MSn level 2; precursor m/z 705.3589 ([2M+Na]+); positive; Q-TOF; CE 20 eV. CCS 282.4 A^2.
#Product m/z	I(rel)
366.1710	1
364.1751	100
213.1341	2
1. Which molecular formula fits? C18H23N5O2
2. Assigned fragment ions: 364.1751 C18H23N5NaO2+
3. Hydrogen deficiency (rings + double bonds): 10
4. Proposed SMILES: CCC1CN(c2ccccc2)CCN1C(=O)Nc1cc(OC)ncn1
5. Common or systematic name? 2-ethyl-N-(6-methoxypyrimidin-4-yl)-4-phenylpiperazine-1-carboxamide
